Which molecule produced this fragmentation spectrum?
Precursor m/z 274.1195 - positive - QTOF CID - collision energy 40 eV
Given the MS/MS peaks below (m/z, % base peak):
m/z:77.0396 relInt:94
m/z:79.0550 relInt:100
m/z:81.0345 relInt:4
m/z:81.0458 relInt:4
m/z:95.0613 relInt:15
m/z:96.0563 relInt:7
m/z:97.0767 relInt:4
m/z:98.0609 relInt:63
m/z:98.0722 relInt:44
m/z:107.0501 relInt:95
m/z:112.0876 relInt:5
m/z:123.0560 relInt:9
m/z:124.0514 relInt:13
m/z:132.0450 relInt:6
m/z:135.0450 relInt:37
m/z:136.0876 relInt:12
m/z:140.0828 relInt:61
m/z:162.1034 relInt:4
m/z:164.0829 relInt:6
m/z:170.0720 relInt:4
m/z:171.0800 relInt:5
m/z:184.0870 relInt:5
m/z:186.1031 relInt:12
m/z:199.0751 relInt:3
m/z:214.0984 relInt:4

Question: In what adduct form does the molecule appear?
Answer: [M+H]+
Question: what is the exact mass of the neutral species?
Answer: 273.1113
Question: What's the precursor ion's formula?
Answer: C14H16N3O3+
Question: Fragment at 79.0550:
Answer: C6H7+
Question: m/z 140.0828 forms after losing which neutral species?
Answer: C8H6O2
Question: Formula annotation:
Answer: C14H15N3O3
Question: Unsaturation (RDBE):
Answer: 9
Question: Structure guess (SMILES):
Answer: CN1CC(c2noc(C3CC3c3ccco3)n2)CC1=O
Question: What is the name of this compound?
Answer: 4-{5-[2-(furan-2-yl)cyclopropyl]-1,2,4-oxadiazol-3-yl}-1-methylpyrrolidin-2-one
